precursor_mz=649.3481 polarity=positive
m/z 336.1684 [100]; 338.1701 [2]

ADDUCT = [2M+Na]+
FORMULA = C18H23N3O2
INSTRUMENT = Bruker timsTOF Pro 2
COLLISION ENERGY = 40 eV
CCS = 262.5
